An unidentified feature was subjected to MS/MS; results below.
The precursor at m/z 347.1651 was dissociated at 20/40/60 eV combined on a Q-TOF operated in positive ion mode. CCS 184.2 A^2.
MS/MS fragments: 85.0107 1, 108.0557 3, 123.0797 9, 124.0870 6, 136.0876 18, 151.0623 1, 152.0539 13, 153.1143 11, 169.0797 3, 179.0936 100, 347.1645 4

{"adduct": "[M+H]+", "formula": "C16H22N6OS", "groups": "urea, thiazole", "smiles": "CC(NC(=O)NCCc1nnc2n1CCC2)c1csc(C2CC2)n1"}
